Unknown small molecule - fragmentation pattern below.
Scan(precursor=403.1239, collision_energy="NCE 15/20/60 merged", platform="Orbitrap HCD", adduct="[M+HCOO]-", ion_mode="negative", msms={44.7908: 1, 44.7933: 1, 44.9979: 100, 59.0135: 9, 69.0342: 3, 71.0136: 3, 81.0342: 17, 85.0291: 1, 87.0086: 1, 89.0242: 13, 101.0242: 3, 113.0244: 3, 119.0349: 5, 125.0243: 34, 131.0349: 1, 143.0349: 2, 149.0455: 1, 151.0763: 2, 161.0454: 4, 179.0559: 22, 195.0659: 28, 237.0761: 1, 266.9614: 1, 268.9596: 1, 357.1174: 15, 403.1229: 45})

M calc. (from [M+HCOO]-): 403.1239 - 44.9982 = 358.1257 Da
A 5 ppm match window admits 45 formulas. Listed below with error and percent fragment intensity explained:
C15H17F3N4O3 +1.2 ppm, 99%
C14H24F2O6S -1.3 ppm, 99%
C10H15FN10O4 -1.3 ppm, 99%
C13H14N10O3 +1.9 ppm, 99%
C16H22O9 -1.9 ppm, 99%
Candidate C16H22O9 preferred (-1.9 ppm, RDBE 6); candidates such as C13H14N10O3 achieve the same coverage only with more heteroatom kinds.
Main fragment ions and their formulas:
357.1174 C16H21O9-, loss of formic acid from the adduct (CH2O2)
195.0659 C10H11O4-, loss of C7H12O7
179.0559 C6H11O6-, loss of C11H12O5
125.0243 C6H5O3-, loss of C11H18O8
119.0349 C4H7O4-, loss of C13H16O7
89.0242 C3H5O3-, loss of C14H18O8
81.0342 C5H5O-, loss of C12H18O10
59.0135 C2H3O2-, loss of C15H20O9; acetate or sugar cross-ring ion
44.9979 CHO2-, loss of C16H22O9
Pieces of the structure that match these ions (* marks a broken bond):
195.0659 *OC1OC=C2C(=O)OCCC2C1C=C
179.0559 *OC1OC(CO)C(O)C(O)C1O
125.0243 *OC=C1C(=O)OCCC1*
119.0349 *OC(CO)C(O)C(*)O
Compound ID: Sweroside; molecular formula C16H22O9; SMILES C=CC1C(OC2OC(CO)C(O)C(O)C2O)OC=C2C(=O)OCCC21
